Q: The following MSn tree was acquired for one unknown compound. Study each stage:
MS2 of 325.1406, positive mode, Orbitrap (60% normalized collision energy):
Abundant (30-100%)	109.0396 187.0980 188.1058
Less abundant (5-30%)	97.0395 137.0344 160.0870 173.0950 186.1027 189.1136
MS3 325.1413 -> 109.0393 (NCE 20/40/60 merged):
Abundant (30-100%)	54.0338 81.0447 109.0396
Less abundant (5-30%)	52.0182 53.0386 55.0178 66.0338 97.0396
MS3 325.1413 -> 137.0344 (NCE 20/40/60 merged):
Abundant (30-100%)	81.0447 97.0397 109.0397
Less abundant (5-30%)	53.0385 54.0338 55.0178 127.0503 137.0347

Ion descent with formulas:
C16H17N6O2+ -(C11H12N4O)-> C5H5N2O+
C16H17N6O2+ -(C10H12N4)-> C6H5N2O2+
Name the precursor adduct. [M+H]+. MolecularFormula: C16H16N6O2. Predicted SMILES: C(=O)(Cn1ncccc1=O)NCc1ccnc(-c2cnn(C)c2)c1.
